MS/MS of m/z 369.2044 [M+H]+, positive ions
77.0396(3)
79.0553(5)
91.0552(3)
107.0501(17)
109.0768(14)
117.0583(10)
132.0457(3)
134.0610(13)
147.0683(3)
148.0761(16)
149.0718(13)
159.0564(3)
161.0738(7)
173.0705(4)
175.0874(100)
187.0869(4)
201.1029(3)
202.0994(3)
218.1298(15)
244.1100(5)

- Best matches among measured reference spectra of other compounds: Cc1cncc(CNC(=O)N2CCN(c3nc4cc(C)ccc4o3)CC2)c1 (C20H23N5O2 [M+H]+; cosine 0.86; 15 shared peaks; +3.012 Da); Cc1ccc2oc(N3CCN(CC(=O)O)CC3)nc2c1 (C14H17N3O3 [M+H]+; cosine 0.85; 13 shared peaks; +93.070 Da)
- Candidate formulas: C19H24N6O2 (+2.9 ppm), C20H29FO5 (-7.5 ppm), C13H29ClN6O4 (+8.8 ppm); 53 CHNOPSFCl formulas within 10 ppm
- Candidate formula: C19H24N6O2
- Fragmentation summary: 218.1298 C12H16N3O+; 175.0874 C10H11N2O+; 109.0768 C6H9N2+
- What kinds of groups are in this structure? urea; benzene ring; piperazine; pyrazole
- Predicted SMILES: Cc1ccc2oc(N3CCN(C(=O)NCCc4cnn(C)c4)CC3)nc2c1
- Instrument: Bruker timsTOF Pro 2
- Energy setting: 60 eV
- Collision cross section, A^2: 182.4
